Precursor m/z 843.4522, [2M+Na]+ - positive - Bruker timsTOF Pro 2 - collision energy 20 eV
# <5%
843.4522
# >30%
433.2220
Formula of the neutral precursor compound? C23H30N4O3
Top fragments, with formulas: 433.2220 C23H30N4NaO3+
